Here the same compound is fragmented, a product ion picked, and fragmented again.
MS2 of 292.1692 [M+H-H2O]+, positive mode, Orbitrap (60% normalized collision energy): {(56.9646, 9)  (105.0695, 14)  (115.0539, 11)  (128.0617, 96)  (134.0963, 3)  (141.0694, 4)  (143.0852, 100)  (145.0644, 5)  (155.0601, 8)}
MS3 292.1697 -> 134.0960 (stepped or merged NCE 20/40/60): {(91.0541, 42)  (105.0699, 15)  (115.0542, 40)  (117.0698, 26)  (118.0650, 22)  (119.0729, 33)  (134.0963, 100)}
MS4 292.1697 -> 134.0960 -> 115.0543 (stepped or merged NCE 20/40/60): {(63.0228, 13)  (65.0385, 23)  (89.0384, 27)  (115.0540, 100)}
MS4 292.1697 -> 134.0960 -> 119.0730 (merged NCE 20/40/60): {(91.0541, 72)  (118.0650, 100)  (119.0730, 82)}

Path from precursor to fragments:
C20H22NO+ -(C11H10O)-> C9H12N+ -(H5N)-> C9H7+
C20H22NO+ -(C11H10O)-> C9H12N+ -(CH3)-> C8H9N+
{"formula": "C20H23NO2", "smiles": "Cc1cccc(CC(=O)NCC2(O)CCc3ccccc3C2)c1"}
